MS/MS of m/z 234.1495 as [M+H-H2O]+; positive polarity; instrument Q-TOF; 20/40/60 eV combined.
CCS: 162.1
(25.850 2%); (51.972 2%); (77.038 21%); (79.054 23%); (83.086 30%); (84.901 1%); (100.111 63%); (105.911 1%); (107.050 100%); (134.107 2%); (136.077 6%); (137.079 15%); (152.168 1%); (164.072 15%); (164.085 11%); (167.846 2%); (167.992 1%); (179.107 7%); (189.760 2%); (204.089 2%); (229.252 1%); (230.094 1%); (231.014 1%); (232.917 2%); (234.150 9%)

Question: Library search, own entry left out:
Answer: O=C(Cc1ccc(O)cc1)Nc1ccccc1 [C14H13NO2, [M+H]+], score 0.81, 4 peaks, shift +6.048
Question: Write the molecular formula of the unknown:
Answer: C14H21NO3
Question: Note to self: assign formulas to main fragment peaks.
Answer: 107.050 C7H7O+, 100.111 C6H14N+, 83.086 C6H11+
Question: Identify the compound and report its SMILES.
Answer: CC(C)C(O)CCNC(=O)Cc1cccc(O)c1
